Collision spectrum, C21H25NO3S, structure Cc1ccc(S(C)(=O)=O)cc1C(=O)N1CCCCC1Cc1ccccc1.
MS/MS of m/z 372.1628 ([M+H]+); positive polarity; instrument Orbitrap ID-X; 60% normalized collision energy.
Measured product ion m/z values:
m/z (Th)	RelativeIntensity	ion
79.0539	3	C6H7+
81.0696	2	C6H9+
90.0462	3	C7H6+
91.0539	42	C7H7+
107.0488	85	C7H7O+
115.0540	2	C9H7+
117.0696	13	C9H9+
169.0316	22	C8H9O2S+
187.0423	11
197.0265	100	C9H9O3S+
